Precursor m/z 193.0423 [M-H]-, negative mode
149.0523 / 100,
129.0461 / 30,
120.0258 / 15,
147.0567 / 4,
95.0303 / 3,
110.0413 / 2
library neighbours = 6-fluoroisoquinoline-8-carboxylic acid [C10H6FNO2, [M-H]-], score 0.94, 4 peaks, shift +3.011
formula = C9H7FN2O2
fragments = 149.0523 C8H6FN2-, 129.0461 C8H5N2-, 120.0258 C7H3FN-
groups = carboxylic acid; benzene ring; pyrazole; aryl fluoride
smiles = Cn1ncc2ccc(F)c(C(=O)O)c21
name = 6-fluoro-1-methyl-1H-indazole-7-carboxylic acid
instrument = Orbitrap ID-X
collision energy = NCE 20
